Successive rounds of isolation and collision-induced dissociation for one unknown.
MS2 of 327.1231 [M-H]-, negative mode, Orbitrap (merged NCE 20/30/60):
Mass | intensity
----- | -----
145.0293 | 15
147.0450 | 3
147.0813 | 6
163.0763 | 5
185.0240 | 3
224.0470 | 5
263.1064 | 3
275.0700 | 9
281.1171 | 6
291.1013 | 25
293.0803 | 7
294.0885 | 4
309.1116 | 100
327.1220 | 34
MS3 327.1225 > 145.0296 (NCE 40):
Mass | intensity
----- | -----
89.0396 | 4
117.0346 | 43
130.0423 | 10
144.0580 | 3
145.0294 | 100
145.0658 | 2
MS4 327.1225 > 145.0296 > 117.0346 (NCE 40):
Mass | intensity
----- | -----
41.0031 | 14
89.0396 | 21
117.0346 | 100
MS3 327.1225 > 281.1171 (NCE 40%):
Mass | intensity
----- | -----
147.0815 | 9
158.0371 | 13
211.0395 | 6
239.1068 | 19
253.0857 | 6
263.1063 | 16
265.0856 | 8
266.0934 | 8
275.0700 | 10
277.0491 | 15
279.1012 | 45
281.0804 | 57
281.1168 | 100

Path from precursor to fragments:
C19H19O5- -(C10H14O3)-> C9H5O2- -(CO)-> C8H5O-
C19H19O5- -(CH2O2)-> C18H17O3-
Formula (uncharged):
C19H20O5
Structural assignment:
CC1CC(=O)C2=C(CCC3(O)C2C(=O)c2cccc(O)c2C3O)C1
Known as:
Panglimycin C
